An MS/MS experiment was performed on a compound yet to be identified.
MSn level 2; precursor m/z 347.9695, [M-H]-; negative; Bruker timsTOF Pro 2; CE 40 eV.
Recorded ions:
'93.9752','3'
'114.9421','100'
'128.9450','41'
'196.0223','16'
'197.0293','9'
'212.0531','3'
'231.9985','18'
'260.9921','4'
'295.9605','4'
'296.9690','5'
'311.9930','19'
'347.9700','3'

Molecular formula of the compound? C13H13Cl2NO2S2. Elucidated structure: CC(C)c1ccccc1NS(=O)(=O)c1cc(Cl)sc1Cl.
